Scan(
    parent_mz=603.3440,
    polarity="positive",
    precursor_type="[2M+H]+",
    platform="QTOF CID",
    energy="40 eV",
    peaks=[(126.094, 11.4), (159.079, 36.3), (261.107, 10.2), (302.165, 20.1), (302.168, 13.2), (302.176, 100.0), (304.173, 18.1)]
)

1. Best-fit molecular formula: C18H23NO3
2. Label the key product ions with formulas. 302.176 C18H24NO3+; 159.079 C11H11O+
3. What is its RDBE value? 8
4. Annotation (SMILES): C1CCc2cccc(C(=O)N3CCOC4(CCOC4)C3)c2C1
5. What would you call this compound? 9-(5,6,7,8-tetrahydronaphthalene-1-carbonyl)-2,6-dioxa-9-azaspiro[4.5]decane
